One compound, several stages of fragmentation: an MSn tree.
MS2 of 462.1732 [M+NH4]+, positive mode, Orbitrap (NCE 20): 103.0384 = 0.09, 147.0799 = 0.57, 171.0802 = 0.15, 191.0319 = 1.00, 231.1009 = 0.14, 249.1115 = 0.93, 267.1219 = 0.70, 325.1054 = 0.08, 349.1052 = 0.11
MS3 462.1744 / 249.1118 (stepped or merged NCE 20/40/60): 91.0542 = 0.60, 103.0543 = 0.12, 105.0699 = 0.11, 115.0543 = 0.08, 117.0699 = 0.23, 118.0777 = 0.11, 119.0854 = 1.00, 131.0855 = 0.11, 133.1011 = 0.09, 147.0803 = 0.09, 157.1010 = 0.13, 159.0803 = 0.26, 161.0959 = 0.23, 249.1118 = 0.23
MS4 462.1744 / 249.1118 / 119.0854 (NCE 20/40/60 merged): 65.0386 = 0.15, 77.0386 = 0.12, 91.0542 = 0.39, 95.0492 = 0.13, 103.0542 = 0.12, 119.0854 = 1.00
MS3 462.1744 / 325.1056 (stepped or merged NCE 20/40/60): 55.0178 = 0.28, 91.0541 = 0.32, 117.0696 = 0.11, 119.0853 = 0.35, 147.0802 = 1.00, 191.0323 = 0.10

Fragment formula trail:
C24H29FNO5S+, minus C10H12FNOS gives C14H17O4+, minus C5H6O4 gives C9H11+
C24H29FNO5S+, minus C4H11NO4 gives C20H18FOS+
Question: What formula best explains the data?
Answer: C24H25FO5S
Question: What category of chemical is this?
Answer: Organic oxygen compounds > Organooxygen compounds > Carbohydrates and carbohydrate conjugates
Question: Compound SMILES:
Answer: Cc1ccc(C2OC(CO)C(O)C(O)C2O)cc1Cc1ccc(-c2ccc(F)cc2)s1
Question: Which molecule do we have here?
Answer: Canagliflozin
